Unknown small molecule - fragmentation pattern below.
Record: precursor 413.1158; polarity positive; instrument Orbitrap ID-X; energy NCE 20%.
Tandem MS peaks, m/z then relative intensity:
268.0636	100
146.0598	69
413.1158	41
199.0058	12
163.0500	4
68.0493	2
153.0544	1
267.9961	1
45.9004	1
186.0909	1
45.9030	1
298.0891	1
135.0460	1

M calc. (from [M+H]+): 413.1158 - 1.0073 = 412.1085 Da
Taking C21H20N2O5S from the 116 candidates at 5 ppm (-1.9 ppm error, RDBE 13).
Interpretation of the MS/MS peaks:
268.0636 C12H14NO4S+, loss of C9H7NO
199.0058 C8H7O4S+, loss of C13H14N2O
146.0598 C9H8NO+, loss of C12H13NO4S
The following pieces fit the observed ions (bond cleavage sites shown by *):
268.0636 *C1CCN(S(=O)(=O)c2ccc(C(=O)OC)cc2)C1
199.0058 *S(=O)(=O)c1ccc(C(=O)OC)cc1
146.0598 *Oc1ccc2ccccc2n1
Confirmed: COC(=O)c1ccc(S(=O)(=O)N2CCC(Oc3ccc4ccccc4n3)C2)cc1 (C21H20N2O5S).
